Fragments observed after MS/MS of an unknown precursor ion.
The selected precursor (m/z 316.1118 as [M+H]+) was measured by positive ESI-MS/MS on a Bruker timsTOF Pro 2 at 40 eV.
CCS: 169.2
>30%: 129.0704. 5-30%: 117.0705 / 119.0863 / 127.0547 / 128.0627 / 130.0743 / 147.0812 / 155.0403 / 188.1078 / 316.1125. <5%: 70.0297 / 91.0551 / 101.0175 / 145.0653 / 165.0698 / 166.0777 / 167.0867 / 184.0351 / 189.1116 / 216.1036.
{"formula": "C16H17N3O2S", "smiles": "Cc1nnsc1C(=O)N1CCOC2(CCc3ccccc32)C1"}
